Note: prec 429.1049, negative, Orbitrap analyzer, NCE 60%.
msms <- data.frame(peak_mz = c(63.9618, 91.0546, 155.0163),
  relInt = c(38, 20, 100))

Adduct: [M+Cl]-
Neutral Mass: 394.1351
Formula: C22H22N2O3S
Fragments: 91.0546 C7H7-; 63.9618 O2S-
Smiles: Cc1ccc(COc2cccc(C=NNS(=O)(=O)c3ccc(C)cc3)c2)cc1
